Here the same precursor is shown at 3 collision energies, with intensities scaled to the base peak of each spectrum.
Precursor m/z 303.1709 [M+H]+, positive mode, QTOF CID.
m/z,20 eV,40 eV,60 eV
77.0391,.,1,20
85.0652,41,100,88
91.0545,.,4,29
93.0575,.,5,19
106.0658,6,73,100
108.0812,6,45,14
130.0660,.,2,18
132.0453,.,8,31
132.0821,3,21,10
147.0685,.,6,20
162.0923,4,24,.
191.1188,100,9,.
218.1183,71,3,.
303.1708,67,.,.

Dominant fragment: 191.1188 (C11H15N2O+) at low energy, 106.0658 (C7H8N+) at high energy.
fragments: 218.1183 C13H16NO2+; 191.1188 C11H15N2O+; 162.0923 C10H12NO+; 147.0685 C9H9NO+; 132.0821 C9H10N+; 132.0453 C8H6NO+; 130.0660 C9H8N+; 108.0812 C7H10N+
formula: C17H22N2O3
smiles: CC1(C(=O)Nc2cccc(CN3CCCC3=O)c2)CCCO1
name: 2-methyl-N-{3-[(2-oxopyrrolidin-1-yl)methyl]phenyl}oxolane-2-carboxamide
